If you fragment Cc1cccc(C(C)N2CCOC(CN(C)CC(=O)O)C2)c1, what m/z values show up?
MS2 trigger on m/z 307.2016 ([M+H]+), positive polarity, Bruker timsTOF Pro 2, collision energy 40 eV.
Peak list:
189.1241 2 C8H17N2O3+
119.0859 100 C9H11+
117.0706 15 C9H9+
104.0622 3 C8H8+
102.0556 8 C4H8NO2+
100.0764 4 C5H10NO+
91.0548 17 C7H7+
74.0607 4 C3H8NO+
